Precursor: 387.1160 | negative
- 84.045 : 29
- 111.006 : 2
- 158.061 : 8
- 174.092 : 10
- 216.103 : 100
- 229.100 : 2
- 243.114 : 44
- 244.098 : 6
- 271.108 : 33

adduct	[M+HCOO]-
formula	C16H17F3N2O3
precursor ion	C17H18F3N2O5-
fragments	271.108 C15H15N2O3-, 244.098 C14H14NO3-, 243.114 C14H15N2O2-, 216.103 C13H14NO2-, 174.092 C11H12NO-, 158.061 C10H8NO-, 84.045 C4H6NO-
smiles	O=C1CCCN1Cc1ccc(C(=O)N2CC(O)(C(F)(F)F)C2)cc1
instrument	Bruker timsTOF Pro 2
collision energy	40 eV
ccs	186.2
